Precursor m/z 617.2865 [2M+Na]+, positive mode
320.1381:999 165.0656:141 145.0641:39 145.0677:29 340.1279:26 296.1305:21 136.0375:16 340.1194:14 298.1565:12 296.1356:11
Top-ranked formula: C17H19N3O2. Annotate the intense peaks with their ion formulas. 320.1381 C17H19N3NaO2+, 165.0656 C8H9N2O2+, 145.0641 C10H9O+. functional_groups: amide; benzene ring. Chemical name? 2,5,6-trimethyl-4-(3-methyl-2,3-dihydro-1H-indole-1-carbonyl)-2,3-dihydropyridazin-3-one. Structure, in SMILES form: O=c1c(C(=O)N2CC(C)c3ccccc32)c(C)c(C)nn1C. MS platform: Bruker timsTOF Pro 2. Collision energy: 60 eV. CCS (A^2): 247.4.
